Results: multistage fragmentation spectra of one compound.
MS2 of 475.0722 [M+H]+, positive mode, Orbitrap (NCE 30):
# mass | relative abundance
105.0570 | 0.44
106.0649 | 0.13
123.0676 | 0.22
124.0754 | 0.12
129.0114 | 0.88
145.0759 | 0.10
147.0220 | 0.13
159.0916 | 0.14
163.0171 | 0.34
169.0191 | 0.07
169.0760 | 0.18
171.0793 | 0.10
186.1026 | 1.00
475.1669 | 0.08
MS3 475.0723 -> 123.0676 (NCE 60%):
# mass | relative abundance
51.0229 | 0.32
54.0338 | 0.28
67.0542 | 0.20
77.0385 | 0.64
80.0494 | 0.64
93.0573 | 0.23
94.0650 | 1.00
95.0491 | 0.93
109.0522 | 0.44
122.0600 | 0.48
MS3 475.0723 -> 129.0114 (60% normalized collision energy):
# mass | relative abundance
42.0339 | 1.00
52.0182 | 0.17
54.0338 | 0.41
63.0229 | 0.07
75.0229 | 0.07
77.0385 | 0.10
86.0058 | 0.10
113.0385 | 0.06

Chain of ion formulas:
C18H18F3N4O4S2+ -(C14H13F3N2O3S)-> C4H5N2OS+
1. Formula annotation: C18H17F3N4O4S2
2. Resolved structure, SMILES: O=S(=O)(Nc1ccc(C)c(S(=O)(=O)Nc2cccc(C(F)(F)F)c2)c1)c1ccn(C)n1
